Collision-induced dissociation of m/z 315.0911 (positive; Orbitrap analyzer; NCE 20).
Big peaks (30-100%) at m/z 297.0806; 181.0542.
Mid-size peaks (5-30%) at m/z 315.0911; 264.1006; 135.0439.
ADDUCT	[M+H]+
CANDIDATE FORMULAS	C15H14N4O2S (+0.2 ppm), C16H20Cl2O2 (-0.7 ppm), C10H9F3N8O (-4.2 ppm), C9H17Cl2FN6O (+4.2 ppm); 29 CHNOPSFCl formulas within 5 ppm
FORMULA	C15H14N4O2S
FRAGMENTS	297.0806 C15H13N4OS+; 181.0542 C7H9N4S+; 135.0439 C8H7O2+
SMILES	Cc1cc(C)n2nc(SCc3ccccc3C(=O)O)nc2n1
